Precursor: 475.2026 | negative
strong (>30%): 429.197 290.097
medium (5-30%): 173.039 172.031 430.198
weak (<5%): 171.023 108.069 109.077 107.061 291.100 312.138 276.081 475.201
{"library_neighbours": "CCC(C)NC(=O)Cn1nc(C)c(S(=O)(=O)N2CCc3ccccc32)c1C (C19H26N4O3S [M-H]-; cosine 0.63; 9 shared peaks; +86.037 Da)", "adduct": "[M+HCOO]-", "neutral_mass": "430.2039", "candidate_formulas": "C16H36Cl2N6OS (-1.0 ppm), C22H30N4O3S (+1.2 ppm), C20H37Cl2FO4 (-2.1 ppm), C16H32F2N4O5S (-4.1 ppm); 133 CHNOPSFCl formulas within 10 ppm", "formula": "C22H30N4O3S", "neutral_losses": "CH2O2 (formic acid from the adduct) to 429.197", "smiles": "Cc1nn(CC(=O)NC2CCCCC2C)c(C)c1S(=O)(=O)N1CCc2ccccc21", "instrument": "Bruker timsTOF Pro 2", "collision_energy": "20/40/60 eV combined", "ccs": "210.1"}
